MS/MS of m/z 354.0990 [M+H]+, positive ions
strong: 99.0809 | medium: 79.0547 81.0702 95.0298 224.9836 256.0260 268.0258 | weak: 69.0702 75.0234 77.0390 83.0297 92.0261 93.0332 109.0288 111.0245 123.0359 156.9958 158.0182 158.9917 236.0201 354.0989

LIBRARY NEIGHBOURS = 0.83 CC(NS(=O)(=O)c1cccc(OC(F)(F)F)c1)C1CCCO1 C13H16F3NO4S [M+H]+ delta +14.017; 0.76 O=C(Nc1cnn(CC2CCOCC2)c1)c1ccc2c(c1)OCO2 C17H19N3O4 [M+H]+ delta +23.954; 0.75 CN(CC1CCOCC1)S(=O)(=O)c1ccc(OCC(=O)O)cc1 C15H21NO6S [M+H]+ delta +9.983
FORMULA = C14H18F3NO4S
RDBE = 5
SMILES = CN(CC1CCOCC1)S(=O)(=O)c1ccccc1OC(F)(F)F
INSTRUMENT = Bruker timsTOF Pro 2
COLLISION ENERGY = 20/40/60 eV combined
CCS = 165.8
